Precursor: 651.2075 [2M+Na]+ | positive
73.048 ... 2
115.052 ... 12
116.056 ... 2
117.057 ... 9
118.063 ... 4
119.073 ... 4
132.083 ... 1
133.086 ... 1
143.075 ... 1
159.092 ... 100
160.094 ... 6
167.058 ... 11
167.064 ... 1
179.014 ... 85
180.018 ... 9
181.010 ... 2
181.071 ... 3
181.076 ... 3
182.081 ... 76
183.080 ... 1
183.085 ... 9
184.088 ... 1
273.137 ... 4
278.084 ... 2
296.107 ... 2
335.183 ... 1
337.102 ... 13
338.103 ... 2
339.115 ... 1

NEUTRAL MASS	314.1089
FORMULA	C17H18N2O2S
SMILES	CCN(c1ccc2[nH]ccc2c1)S(=O)(=O)Cc1ccccc1
INSTRUMENT	Bruker timsTOF Pro 2
COLLISION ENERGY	60 eV
CCS	236.1
